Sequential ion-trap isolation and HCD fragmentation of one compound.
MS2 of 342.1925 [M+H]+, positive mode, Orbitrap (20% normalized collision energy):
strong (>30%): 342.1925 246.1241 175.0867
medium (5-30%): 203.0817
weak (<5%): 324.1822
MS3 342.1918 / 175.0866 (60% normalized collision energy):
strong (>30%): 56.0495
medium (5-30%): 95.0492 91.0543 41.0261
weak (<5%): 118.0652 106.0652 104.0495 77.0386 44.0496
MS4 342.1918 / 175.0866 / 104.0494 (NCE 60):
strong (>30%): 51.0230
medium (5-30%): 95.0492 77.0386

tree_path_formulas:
C18H24N5O2+, minus C8H13N3O gives C10H11N2O+, minus C3H5NO gives C7H6N+
FORMULA	C18H23N5O2
SMILES	Cc1cc(C)n(CCNC(=O)CN2CCN(c3ccccc3)C2=O)n1
